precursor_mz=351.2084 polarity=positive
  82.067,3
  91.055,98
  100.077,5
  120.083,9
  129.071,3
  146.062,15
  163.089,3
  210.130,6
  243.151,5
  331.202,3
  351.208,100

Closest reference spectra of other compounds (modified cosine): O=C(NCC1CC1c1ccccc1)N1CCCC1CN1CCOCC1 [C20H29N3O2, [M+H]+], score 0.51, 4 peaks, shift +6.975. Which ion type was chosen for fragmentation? [M+H]+. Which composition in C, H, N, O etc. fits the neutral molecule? C19H27FN2O3. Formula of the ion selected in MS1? C19H28FN2O3+. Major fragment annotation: 331.202 C19H27N2O3+, 243.151 C12H20FN2O2+, 210.130 C12H17FNO+, 163.089 C6H12FN2O2+, 146.062 C6H9FNO2+, 120.083 C5H11FNO+, 100.077 C5H10NO+, 91.055 C4H8FO+. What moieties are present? alcohol, urea, benzene ring, pyrrolidine. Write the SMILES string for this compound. CC1(C)C(NC(=O)N2CCC(F)(CO)C2)CC1OCc1ccccc1. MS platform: Bruker timsTOF Pro 2. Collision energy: 20/40/60 eV combined. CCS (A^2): 192.4.
